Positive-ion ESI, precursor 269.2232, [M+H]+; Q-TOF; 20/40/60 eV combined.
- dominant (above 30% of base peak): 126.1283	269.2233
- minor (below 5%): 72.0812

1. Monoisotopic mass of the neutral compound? 268.2151
2. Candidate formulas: C15H28N2O2 (+3.2 ppm), C8H25FN8O (+8.9 ppm)
3. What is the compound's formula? C15H28N2O2
4. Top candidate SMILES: CC(C(=O)NC1CCC(O)CC1)N1CCCCCC1
5. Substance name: 2-(azepan-1-yl)-N-(4-hydroxycyclohexyl)propanamide
